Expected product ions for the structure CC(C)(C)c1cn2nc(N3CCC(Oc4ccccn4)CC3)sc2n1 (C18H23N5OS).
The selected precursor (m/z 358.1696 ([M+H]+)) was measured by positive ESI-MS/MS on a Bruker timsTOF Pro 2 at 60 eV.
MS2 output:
> 30 %: [115.033; 153.024 [C5H5N4S+]; 209.086 [C9H13N4S+]]
5–30 %: [87.027; 96.045 [C5H6NO+]; 109.077; 114.038; 140.041; 155.064; 194.063]
≤ 5 %: [71.992; 78.035 [C5H4N+]; 80.050 [C5H6N+]; 82.066 [C5H8N+]; 88.023; 99.001; 113.030; 128.054; 207.071 [C9H11N4S+]; 263.133 [C13H19N4S+]]
CCS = 195.3
